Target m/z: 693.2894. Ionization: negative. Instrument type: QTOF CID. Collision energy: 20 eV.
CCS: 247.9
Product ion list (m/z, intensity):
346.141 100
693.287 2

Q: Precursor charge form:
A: [2M-H]-
Q: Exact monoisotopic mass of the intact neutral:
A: 347.1481
Q: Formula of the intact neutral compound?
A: C17H21N3O5
Q: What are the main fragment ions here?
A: 346.141 C17H20N3O5-
